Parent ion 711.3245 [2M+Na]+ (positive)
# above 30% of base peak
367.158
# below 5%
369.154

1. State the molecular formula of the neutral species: C18H24N4OS
2. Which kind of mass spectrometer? Bruker timsTOF Pro 2
3. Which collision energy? 20 eV
4. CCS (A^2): 257.0
